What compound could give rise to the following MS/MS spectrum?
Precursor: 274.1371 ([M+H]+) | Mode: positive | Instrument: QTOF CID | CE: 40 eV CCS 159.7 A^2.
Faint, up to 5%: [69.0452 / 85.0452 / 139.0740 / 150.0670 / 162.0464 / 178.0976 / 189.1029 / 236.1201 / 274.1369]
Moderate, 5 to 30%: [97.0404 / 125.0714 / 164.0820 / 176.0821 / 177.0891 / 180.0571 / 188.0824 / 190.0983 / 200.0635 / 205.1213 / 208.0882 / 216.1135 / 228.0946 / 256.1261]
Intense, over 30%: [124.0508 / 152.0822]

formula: C12H17F2N3O2
groups: alcohol, piperidine
smiles: CCn1ccnc(N2CCC(O)(C(F)F)CC2)c1=O
